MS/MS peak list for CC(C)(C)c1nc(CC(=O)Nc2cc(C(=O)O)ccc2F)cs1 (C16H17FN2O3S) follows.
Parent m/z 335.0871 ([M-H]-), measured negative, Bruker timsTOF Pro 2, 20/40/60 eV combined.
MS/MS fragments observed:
70.997 [27]
98.007 [12]
110.041 [8]
118.030 [6]
134.007 [16]
154.031 [8]
154.070 [22]
160.023 [6]
180.049 [4]
188.018 [18]
214.020 [2]
235.035 [4]
271.091 [45]
291.099 [25]
315.081 [19]
335.087 [100]
